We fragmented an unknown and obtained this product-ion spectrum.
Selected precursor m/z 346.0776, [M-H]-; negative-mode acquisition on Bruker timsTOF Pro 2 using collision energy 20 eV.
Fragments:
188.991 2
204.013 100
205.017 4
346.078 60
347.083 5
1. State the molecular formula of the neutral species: C14H18FNO6S
2. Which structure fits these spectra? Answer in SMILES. COc1ccc(S(=O)(=O)NCC2(C(=O)O)CCOCC2)cc1F
